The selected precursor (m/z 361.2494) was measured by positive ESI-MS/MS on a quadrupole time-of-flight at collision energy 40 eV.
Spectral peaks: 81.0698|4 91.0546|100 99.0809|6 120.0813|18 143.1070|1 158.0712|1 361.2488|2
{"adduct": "[M+H]+", "neutral_mass": "360.2413", "formula": "C21H32N2O3", "smiles": "CC(OCC1CCCCO1)C(=O)NCC1(C)CN(Cc2ccccc2)C1"}
